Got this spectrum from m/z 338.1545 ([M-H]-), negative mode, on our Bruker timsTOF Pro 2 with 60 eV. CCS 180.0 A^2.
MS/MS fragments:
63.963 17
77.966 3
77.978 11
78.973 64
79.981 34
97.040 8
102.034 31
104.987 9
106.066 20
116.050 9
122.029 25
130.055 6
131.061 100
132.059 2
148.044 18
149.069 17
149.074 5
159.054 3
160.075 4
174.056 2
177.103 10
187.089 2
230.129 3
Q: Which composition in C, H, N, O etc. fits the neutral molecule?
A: C16H25N3O3S
Q: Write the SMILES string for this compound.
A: CCCS(=O)(=O)NC1CCN(C(=O)c2ccccc2NC)CC1
